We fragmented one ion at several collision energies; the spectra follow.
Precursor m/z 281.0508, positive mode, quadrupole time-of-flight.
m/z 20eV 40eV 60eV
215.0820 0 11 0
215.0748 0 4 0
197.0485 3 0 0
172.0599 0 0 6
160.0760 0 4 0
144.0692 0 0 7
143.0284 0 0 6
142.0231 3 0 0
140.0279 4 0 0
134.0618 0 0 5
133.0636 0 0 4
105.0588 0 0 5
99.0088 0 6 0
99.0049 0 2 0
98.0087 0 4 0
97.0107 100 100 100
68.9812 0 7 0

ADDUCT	[M+H]+
FRAGMENTS	97.0107 C5H5S+
FORMULA	C13H13ClN2OS
SMILES	O=C(CNCc1cccs1)Nc1cccc(Cl)c1
